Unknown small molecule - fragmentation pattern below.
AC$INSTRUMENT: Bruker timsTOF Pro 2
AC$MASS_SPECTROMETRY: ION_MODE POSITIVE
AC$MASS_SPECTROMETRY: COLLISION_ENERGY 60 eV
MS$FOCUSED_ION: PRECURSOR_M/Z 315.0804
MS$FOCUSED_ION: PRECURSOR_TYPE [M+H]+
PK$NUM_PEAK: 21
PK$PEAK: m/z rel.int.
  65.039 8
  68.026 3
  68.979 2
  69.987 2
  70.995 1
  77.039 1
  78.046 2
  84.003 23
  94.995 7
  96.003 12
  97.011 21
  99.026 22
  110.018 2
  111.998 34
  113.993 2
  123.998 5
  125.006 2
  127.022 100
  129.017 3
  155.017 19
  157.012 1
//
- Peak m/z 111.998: C5H4OS+
- Formula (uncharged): C16H14N2O3S
- Output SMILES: C(c1ccc(C(=O)OC)s1)n1cnc2c(C)cccc2c1=O
